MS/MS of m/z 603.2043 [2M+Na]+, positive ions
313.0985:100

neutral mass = 290.1089
formula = C15H18N2O2S
instrument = Bruker timsTOF Pro 2
collision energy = 40 eV
ccs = 240.5
